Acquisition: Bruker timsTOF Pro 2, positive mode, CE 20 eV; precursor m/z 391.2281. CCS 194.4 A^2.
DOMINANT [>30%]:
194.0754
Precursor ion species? [M+H]+. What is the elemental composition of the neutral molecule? C19H30N6OS. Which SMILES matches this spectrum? n1c(C(C)C)c(CN2CCN(C3CCNC(=O)CC3)CC2)n2nc(C)sc12.
